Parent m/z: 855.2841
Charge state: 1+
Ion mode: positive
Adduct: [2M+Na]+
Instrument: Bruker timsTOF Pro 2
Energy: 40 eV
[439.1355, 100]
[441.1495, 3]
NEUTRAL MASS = 416.1460
FORMULA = C21H19F3N4O2
RDBE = 13
SMILES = NC(=O)C1(c2ccccc2)CCN(Cc2nc(-c3ccc(C(F)(F)F)cc3)no2)C1
